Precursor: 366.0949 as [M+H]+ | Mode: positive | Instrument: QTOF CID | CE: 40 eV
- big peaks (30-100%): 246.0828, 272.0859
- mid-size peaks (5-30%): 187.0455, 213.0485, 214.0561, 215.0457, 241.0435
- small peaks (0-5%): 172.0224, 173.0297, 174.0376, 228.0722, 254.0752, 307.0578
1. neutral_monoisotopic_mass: 365.0868
2. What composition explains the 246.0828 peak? C13H14N2OS+
3. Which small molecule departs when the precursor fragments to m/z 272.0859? C2H6O2S
4. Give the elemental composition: C16H19N3O3S2
5. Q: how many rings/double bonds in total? 9
6. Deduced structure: N(C)C(=O)Cc1nc(-c2ccc3c(c2)CCN3S(=O)(=O)CC)cs1
